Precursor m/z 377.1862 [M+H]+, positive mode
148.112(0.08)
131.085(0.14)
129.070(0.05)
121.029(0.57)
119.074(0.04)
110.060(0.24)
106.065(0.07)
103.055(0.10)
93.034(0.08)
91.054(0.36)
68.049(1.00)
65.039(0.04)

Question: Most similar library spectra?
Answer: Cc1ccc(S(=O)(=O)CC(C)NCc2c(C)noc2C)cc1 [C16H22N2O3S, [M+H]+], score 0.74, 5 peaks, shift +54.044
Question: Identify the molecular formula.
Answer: C23H24N2O3
Question: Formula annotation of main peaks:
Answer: 148.112 C10H14N+; 131.085 C10H11+; 121.029 C7H5O2+; 110.060 C6H8NO+; 103.055 C8H7+; 93.034 C6H5O+; 91.054 C7H7+; 68.049 C4H6N+
Question: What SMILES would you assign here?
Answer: c1cccc(C2(CNC(=O)c3ccccc3OCc3c(C)noc3C)CC2)c1
Question: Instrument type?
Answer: Bruker timsTOF Pro 2
Question: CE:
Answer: 60 eV
Question: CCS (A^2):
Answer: 190.7
